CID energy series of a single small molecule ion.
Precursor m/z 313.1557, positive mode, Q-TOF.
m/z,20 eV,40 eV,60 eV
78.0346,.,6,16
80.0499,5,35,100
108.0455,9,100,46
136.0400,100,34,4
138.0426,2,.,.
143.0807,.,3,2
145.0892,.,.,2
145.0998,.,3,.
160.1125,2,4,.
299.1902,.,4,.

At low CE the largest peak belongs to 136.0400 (C7H6NO2+); by high CE, 80.0499 (C5H6N+) is largest.
Question: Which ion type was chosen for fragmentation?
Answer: [M+H]+
Question: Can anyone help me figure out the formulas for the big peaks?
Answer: 136.0400 C7H6NO2+, 108.0455 C6H6NO+, 80.0499 C5H6N+, 78.0346 C5H4N+
Question: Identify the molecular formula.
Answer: C18H20N2O3
Question: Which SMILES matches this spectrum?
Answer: O=C(Cn1ccccc1=O)Nc1cccc(OC2CCCC2)c1
Question: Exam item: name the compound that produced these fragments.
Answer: N-[3-(cyclopentyloxy)phenyl]-2-(2-oxo-1,2-dihydropyridin-1-yl)acetamide
